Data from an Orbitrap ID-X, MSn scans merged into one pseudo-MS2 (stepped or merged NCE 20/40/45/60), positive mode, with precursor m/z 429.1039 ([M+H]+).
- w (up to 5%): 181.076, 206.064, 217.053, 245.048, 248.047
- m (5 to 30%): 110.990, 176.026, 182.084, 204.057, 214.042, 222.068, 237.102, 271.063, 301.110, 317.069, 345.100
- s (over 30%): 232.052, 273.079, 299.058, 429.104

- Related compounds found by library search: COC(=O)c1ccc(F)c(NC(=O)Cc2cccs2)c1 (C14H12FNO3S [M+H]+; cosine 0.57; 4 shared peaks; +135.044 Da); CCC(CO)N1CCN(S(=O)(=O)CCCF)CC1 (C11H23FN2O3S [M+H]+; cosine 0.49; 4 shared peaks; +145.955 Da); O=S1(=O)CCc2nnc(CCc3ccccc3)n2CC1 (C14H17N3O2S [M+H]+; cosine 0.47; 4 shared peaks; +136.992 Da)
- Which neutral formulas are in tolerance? C22H21ClN2O3S (+1.1 ppm), C20H23ClF2N2S2 (+1.6 ppm), C10H24ClF2N6O4PS (-1.8 ppm), C16H25FO8S2 (-2.0 ppm), C13H27Cl2FN2O6S (+3.6 ppm); 140 CHNOPSFCl formulas within 5 ppm
- Elemental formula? C22H21ClN2O3S
- Product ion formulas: 345.100 C18H18ClN2O3+, 301.110 C17H18ClN2O+, 299.058 C16H12ClN2O2+, 273.079 C15H14ClN2O+, 232.052 C13H11ClNO+
- Which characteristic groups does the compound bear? ester; ketone; aniline nitrogen; benzene ring; thiophene; aryl chloride
- SMILES: O=C1CCCC2=C1C(c1cccs1)C(C(=O)OCC)=C(N)N2c1ccc(Cl)cc1
